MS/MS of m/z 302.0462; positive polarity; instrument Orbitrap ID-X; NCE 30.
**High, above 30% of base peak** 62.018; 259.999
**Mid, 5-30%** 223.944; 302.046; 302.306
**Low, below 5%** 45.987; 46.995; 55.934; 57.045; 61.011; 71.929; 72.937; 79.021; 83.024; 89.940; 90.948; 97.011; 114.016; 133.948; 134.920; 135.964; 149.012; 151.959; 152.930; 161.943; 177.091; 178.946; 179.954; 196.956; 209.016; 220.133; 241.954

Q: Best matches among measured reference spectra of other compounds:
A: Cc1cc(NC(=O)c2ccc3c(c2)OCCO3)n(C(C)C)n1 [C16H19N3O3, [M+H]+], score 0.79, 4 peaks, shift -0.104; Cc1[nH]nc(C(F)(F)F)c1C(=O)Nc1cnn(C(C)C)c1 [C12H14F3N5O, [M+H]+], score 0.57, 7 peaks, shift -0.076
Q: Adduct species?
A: [M+H]+
Q: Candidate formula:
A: C12H13Cl2N3O2
Q: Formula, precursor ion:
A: C12H14Cl2N3O2+
Q: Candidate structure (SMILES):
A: Cc1n[nH]c(=O)n1-c1cc(OC(C)C)c(Cl)cc1Cl
